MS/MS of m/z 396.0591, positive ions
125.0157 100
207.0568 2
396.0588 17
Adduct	[M+H]+
Neutral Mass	395.0507
Candidate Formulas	C10H21Cl2FN5O2PS (+0.9 ppm), C15H9ClF3N7O (+2.3 ppm), C17H15ClFN3O3S (+2.9 ppm), C10H9F4N9O2S (-4.5 ppm), C21H6F5N3 (+9.2 ppm); 195 CHNOPSFCl formulas within 10 ppm
Formula	C17H15ClFN3O3S
Groups	methoxy, sulfonamide, benzene ring, pyrazole, aryl fluoride, aryl chloride
Smiles	COc1cc(S(=O)(=O)Nc2ccnn2Cc2ccc(Cl)cc2)ccc1F
Instrument	Bruker timsTOF Pro 2
Collision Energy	20 eV
Ccs	189.4
